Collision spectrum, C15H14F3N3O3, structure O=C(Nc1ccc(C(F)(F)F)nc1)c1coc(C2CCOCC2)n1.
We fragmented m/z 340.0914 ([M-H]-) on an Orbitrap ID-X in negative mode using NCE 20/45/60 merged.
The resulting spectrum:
strong (>30%): 340.092 [C15H13F3N3O3-]
medium (5-30%): 152.072 [C8H10NO2-] 161.033 [C6H4F3N2-] 187.012 [C7H2F3N2O-] 199.036 200.044 312.097 [C14H13F3N3O2-]
weak (<5%): 283.094 [C13H12F3N3O-]
